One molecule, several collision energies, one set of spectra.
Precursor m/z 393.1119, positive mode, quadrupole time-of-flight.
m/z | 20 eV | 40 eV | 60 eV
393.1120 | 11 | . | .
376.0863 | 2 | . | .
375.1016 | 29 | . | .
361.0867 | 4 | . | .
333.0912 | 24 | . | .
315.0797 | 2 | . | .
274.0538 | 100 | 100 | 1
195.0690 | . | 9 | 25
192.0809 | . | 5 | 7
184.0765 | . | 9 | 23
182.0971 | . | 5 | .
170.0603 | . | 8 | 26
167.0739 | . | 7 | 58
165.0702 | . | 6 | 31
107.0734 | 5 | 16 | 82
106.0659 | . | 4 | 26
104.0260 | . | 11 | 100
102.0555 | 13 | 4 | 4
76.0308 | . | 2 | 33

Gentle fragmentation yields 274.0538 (C14H12NO3S+) as the main ion, while stronger fragmentation makes 104.0260 (C7H4O+) the main ion.
- Which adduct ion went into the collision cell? [M+H]+
- Annotate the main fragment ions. 375.1016 C18H19N2O5S+; 333.0912 C16H17N2O4S+; 274.0538 C14H12NO3S+; 170.0603 C11H8NO+; 107.0734 C7H9N+; 106.0659 C7H8N+; 104.0260 C7H4O+; 102.0555 C4H8NO2+
- Which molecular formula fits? C18H20N2O6S
- SMILES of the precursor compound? COC(=O)C(CO)NC(=O)c1cccc(S(=O)(=O)Nc2cccc(C)c2)c1
